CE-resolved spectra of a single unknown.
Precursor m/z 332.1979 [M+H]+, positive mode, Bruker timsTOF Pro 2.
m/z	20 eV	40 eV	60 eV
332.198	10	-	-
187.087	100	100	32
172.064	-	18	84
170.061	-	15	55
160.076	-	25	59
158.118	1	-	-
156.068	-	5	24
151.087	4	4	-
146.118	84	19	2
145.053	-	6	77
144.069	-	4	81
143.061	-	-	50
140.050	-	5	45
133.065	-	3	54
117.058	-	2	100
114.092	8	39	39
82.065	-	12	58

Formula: C18H25N3O3
Smiles: COCC1CC(OC)CN1Cc1c[nH]nc1-c1ccc(OC)cc1
